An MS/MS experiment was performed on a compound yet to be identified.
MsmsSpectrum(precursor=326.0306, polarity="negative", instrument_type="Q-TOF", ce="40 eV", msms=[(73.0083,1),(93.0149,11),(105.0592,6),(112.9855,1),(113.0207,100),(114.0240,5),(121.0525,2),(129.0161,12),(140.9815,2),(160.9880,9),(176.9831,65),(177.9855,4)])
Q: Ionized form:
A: [M-H]-
Q: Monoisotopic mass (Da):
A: 327.0377
Q: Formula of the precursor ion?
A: C14H10F2NO4S-
Q: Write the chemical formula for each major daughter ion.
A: 176.9831 C6H3F2O2S-; 113.0207 C6H3F2-; 93.0149 C6H2F-
Q: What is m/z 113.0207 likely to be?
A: C6H3F2-
Q: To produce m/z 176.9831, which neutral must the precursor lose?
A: C8H7NO2
Q: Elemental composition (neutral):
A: C14H11F2NO4S
Q: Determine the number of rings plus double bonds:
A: 9
Q: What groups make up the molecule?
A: carboxylic acid; aniline nitrogen; sulfonamide; benzene ring; aryl fluoride
Q: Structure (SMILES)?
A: N(C)(c1ccc(C(=O)O)cc1)S(=O)(=O)c1cc(F)cc(F)c1
